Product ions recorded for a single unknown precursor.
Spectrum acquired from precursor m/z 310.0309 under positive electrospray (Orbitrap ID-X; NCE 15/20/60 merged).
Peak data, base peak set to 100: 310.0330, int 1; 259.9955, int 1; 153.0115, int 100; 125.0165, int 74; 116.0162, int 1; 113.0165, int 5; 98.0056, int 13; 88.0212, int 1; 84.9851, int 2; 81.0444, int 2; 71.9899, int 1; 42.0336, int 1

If [M+H]+ is correct, the neutral compound is 310.0309 - 1.0073 = 309.0236 Da.
At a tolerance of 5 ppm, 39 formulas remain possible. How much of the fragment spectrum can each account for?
C7H12ClN7OS2 +1.0 ppm, 99%
C9H9F2N3O5S +1.7 ppm, 99%
C12H11N3O3S2 -1.8 ppm, 99%
Candidate C12H11N3O3S2 preferred (-1.8 ppm, RDBE 9); candidates such as C7H12ClN7OS2 achieve the same coverage only with more heteroatom kinds.
Fragment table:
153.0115 C6H5N2OS+, loss of C6H7NO2S
125.0165 C5H5N2S+, loss of C7H7NO3S
113.0165 C4H5N2S+, loss of C8H7NO3S
98.0056 C4H4NS+, loss of C8H8N2O3S
Each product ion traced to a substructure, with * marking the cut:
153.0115 *C(=O)CSc1ncccn1
125.0165 *CSc1ncccn1
113.0165 *Sc1ncccn1
98.0056 *Nc1ccsc1*
Candidate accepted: N(C(=O)CSc1ncccn1)c1ccsc1C(=O)OC, C12H11N3O3S2.
